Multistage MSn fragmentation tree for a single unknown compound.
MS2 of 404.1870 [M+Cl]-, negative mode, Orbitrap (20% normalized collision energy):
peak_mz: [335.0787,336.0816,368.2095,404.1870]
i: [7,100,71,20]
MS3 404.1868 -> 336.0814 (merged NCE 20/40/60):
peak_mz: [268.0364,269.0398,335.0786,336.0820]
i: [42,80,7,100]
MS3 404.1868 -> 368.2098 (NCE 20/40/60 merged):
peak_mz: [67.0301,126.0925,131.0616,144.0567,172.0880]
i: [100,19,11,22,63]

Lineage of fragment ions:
C20H27ClN5O2- -(ClH)-> C20H26N5O2-
- What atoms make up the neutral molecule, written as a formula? C20H27N5O2
- What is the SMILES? C1CCCCC1C(=O)NC(C)CC(=O)NCc1cccnc1-n1ccnc1
